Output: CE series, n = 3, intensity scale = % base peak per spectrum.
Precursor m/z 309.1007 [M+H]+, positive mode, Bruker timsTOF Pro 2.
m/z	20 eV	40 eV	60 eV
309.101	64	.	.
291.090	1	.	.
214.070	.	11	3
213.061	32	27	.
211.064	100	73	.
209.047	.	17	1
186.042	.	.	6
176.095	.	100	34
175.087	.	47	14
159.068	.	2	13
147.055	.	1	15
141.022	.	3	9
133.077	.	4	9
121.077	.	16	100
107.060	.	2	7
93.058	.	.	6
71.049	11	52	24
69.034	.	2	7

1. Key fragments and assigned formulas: 211.064 C10H12ClN2O+, 209.047 C10H10ClN2O+, 176.095 C10H12N2O+, 175.087 C10H11N2O+, 147.055 C8H7N2O+, 71.049 C4H7O+
2. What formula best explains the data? C15H17ClN2O3
3. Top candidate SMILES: O=C(Nc1ccc(N2CCCC2=O)c(Cl)c1)C1CCCO1
